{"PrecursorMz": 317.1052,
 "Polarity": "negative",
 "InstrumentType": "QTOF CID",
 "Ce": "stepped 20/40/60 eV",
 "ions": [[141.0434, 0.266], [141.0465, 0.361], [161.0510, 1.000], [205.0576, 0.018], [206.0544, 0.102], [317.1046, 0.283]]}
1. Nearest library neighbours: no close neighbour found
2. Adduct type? [M-H]-
3. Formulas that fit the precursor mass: C15H15FN4O3 (-1.1 ppm), C18H22OS2 (+4.0 ppm), C10H24ClN2O5P (+4.2 ppm); 59 CHNOPSFCl formulas within 10 ppm
4. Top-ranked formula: C15H15FN4O3
5. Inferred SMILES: NC(=O)C1CC(O)CN1C(=O)c1cnn(-c2ccccc2F)c1
